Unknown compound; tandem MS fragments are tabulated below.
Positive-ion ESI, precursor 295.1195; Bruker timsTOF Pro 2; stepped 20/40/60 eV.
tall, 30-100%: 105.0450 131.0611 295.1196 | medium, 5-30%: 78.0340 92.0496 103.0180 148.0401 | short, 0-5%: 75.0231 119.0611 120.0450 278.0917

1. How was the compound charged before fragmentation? [M+H]+
2. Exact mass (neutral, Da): 294.1117
3. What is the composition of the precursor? C16H15N4O2+
4. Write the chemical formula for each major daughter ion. 148.0401 C8H6NO2+; 131.0611 C8H7N2+; 92.0496 C6H6N+
5. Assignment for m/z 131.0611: C8H7N2+
6. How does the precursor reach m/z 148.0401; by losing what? C8H9N3
7. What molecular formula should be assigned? C16H14N4O2
8. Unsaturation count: 12
9. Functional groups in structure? amide, benzene ring, pyridine, imidazole
10. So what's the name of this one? N1-({imidazo[1,2-a]pyridin-2-yl}methyl)benzene-1,3-dicarboxamide
11. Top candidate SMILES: NC(=O)c1cccc(C(=O)NCc2cn3ccccc3n2)c1
